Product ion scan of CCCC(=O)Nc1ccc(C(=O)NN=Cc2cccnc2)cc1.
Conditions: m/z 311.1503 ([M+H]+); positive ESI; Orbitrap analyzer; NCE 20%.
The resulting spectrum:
s (30-100%): 190.0863 241.1086 311.1504 | m (5-30%): 105.0446 120.0444 | w (0-5%): 293.1402
